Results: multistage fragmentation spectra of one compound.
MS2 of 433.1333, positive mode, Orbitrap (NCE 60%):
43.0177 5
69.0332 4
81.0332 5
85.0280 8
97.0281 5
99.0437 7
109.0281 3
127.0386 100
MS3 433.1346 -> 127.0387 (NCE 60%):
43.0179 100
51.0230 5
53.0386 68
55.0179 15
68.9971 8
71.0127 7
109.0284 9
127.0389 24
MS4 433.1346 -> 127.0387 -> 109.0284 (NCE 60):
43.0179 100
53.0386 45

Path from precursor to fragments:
C18H25O12+ -(C12H18O9)-> C6H7O3+ -(H2O)-> C6H5O2+
1. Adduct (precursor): [M+H]+
2. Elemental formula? C18H24O12
3. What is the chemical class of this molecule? Lipids and lipid-like molecules / Saccharolipids
4. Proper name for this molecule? Licoagroside B
5. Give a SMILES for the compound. c1cc(=O)c(OC2OC(COC(=O)CC(C)(O)CC(=O)O)C(O)C(O)C2O)c(C)o1
6. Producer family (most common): Fabaceae
